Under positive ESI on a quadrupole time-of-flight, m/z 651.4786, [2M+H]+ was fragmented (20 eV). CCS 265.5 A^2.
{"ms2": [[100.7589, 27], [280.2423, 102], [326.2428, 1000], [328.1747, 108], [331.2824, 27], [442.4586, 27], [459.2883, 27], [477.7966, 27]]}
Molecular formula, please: C17H31N3O3
Peak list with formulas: 326.2428 C17H32N3O3+
Total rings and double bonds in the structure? 4
Suggested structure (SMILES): CCC(C(=O)O)N1CCN(CC(=O)NC2CCCC(C)C2)CC1
